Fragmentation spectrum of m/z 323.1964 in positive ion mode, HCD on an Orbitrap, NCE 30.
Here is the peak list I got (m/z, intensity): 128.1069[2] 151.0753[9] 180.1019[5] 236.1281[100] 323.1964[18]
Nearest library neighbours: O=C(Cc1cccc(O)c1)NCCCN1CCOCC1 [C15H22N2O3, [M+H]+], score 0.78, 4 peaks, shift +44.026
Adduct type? [M+H]+
Neutral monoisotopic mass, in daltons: 322.1893
What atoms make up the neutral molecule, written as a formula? C17H26N2O4
Determine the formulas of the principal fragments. 236.1281 C13H18NO3+; 180.1019 C10H14NO2+; 151.0753 C9H11O2+
Structure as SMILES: COc1ccc(CC(=O)NCCCN2CCOCC2)cc1OC
